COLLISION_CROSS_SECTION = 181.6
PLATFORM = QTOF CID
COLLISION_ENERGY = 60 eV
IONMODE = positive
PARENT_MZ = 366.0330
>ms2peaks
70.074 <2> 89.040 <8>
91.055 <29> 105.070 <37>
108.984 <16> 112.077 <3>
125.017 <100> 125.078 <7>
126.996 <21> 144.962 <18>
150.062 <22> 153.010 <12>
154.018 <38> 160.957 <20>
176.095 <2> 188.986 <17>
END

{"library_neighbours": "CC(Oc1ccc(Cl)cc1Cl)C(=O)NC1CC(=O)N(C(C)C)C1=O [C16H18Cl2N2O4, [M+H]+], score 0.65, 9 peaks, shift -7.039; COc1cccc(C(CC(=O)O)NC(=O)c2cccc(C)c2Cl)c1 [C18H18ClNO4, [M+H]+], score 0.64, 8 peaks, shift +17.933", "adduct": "[M+H]+", "candidate_formulas": "C14H17Cl2NO4S (+0.5 ppm), C11H10F6NO4P (+1.5 ppm), C11H13F5NO3PS (-4.6 ppm); 142 CHNOPSFCl formulas within 10 ppm", "formula": "C14H17Cl2NO4S", "fragments": "188.986 C8H7Cl2O+, 160.957 C6H3Cl2O+, 144.962 C6H3Cl2+, 126.996 C6H4ClO+, 125.017 C7H6Cl+", "smiles": "CC(Oc1ccc(Cl)cc1Cl)C(=O)NC1CCS(=O)(=O)CC1", "name": "2-(2,4-dichlorophenoxy)-N-(1,1-dioxo-1lambda6-thian-4-yl)propanamide"}
